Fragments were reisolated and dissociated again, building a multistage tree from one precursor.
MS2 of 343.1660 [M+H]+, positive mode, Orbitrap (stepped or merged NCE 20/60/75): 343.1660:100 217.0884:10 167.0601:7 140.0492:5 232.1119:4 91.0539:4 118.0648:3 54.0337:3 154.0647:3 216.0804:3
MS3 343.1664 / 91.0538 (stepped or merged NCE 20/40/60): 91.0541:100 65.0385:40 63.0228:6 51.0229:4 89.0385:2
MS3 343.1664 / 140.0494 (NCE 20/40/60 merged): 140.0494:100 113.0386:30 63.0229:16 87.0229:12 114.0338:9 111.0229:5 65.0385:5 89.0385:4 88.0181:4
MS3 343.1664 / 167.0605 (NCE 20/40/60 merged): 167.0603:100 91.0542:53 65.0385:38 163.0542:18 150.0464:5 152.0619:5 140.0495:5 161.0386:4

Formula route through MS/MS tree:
C20H19N6+, minus C13H12N6 gives C7H7+
Suggest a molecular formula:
C20H18N6
Q: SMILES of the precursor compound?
c1cc(-c2nc3c(N)nnc(N)c3nc2-c2ccc(C)cc2)ccc1C
Name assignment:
8-amino-2,3-bis(4-methylphenyl)pyrazino[2,3-d]pyridazin-5-ylamine
